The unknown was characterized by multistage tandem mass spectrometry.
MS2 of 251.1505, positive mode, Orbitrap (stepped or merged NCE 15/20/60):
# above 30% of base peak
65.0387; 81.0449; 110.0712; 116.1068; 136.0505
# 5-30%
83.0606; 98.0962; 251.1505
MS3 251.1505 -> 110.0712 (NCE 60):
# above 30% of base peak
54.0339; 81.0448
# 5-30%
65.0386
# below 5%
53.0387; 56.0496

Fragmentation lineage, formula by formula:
C12H19N4O2+ -(C7H11NO2)-> C5H8N3+
Adduct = [M+H]+
Formula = C12H18N4O2
Smiles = O=C(NCCC1(O)CCC1)NCc1cccnn1
